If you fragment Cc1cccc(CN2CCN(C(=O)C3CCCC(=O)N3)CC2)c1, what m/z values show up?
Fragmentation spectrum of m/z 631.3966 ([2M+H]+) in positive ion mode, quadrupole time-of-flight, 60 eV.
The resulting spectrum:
strong (>30%): 105.0701 [C8H9+]
medium (5-30%): 98.0598 [C5H8NO+] 191.1548 [C12H19N2+] 202.1229 [C13H16NO+] 316.2013 [C18H26N3O2+]
weak (<5%): 193.0967 [C10H13N2O2+]
